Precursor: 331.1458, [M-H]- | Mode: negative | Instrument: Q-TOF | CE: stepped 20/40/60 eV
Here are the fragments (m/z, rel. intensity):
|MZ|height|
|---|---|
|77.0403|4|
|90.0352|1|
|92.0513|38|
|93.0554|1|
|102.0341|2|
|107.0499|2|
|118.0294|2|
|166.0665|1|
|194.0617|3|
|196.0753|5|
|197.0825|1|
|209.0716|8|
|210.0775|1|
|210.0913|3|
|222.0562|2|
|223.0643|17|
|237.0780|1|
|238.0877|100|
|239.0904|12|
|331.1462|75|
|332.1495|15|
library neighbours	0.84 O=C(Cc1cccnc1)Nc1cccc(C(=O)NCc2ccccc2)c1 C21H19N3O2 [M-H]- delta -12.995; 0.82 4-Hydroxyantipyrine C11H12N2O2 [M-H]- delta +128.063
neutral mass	332.1525
candidate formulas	C13H22ClFN6O (+0.9 ppm), C21H20N2O2 (+1.8 ppm), C13H24F4N2OS (-4.4 ppm), C18H21F5 (-9.8 ppm); 51 CHNOPSFCl formulas within 10 ppm
formula	C21H20N2O2
fragments	238.0877 C15H12NO2-; 223.0643 C14H9NO2-; 92.0513 C6H6N-
name	2-{[(3-methoxyphenyl)methyl]amino}-N-phenylbenzamide
smiles	N(Cc1cccc(OC)c1)c1ccccc1C(=O)Nc1ccccc1
